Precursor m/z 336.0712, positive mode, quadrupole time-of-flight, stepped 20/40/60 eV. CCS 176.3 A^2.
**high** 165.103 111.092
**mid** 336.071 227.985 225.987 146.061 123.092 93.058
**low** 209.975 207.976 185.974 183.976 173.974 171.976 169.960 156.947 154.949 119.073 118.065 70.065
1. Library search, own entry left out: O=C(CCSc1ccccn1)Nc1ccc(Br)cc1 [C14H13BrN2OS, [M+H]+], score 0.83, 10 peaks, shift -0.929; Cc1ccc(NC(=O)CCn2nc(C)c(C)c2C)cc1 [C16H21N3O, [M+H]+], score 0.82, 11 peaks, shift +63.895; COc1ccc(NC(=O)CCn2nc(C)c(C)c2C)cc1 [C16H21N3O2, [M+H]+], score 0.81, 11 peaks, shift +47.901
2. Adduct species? [M+H]+
3. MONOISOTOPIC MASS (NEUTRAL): 335.0633
4. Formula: C15H18BrN3O
5. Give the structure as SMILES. Cc1nn(CCC(=O)Nc2ccc(Br)cc2)c(C)c1C
